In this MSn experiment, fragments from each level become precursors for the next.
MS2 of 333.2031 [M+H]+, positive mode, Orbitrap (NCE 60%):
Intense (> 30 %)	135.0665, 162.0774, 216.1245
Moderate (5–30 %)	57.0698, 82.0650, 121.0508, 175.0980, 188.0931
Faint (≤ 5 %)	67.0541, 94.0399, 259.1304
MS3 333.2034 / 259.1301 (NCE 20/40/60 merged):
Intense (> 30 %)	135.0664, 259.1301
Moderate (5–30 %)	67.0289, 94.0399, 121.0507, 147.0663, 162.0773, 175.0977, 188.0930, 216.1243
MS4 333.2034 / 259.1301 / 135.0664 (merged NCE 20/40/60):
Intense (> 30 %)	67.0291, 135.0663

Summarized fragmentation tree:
C16H25N6O2+, minus C4H10O gives C12H15N6O+, minus C6H8N2O gives C6H7N4+
Which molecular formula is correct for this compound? C16H24N6O2
Please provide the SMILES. Cc1nnc2c(N3CCC(NC(=O)OC(C)(C)C)CC3)nccn12
